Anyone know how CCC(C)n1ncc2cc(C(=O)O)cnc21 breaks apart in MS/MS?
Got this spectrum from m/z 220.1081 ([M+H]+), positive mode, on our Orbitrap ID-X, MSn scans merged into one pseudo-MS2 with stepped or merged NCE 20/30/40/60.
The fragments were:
53.0385:7 63.0229:2 65.0385:13 67.0541:2 80.0494:10 92.0494:6 94.0650:2 108.0443:9 118.0399:3[C6H4N3+] 120.0556:3[C6H6N3+] 122.0599:2 136.0393:6 136.0505:14[C6H6N3O+] 164.0454:100[C7H6N3O2+] 178.0611:20[C8H8N3O2+] 220.1080:15[C11H14N3O2+]
